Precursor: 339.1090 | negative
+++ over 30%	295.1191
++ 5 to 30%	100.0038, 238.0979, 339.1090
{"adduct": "[M-H]-", "candidate_formulas": "C12H25ClN4OS2 (+1.3 ppm), C18H17FN4S (+1.4 ppm), C13H21FO9 (-2.0 ppm), C17H16N4O4 (-2.6 ppm), C10H22ClN6O3P (-4.9 ppm); 37 CHNOPSFCl formulas within 5 ppm", "formula": "C17H16N4O4", "smiles": "c1ccccc1CCc1cc(=O)c(C(=O)NCC(=O)O)c2nc[nH]n12", "name": "Enarodustat", "instrument": "Orbitrap ID-X", "collision_energy": "20% (normalized)"}
